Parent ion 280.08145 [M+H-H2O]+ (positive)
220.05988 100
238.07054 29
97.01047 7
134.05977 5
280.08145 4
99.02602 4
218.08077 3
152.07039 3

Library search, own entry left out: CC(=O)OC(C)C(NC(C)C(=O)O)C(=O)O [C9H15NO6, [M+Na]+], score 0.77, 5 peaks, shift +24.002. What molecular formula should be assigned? C12H16BNO5S. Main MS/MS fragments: 238.07054 C10H13BNO3S+; 220.05988 C10H11BNO2S+; 218.08077 C11H13BNOS+; 134.05977 C8H8NO+; 99.02602 C5H7S+; 97.01047 C5H5S+. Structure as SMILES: O=C(O)CC1CCC(NC(=O)Cc2cccs2)B(O)O1. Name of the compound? Vaborbactam. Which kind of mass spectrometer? Orbitrap ID-X. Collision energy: NCE 30%.
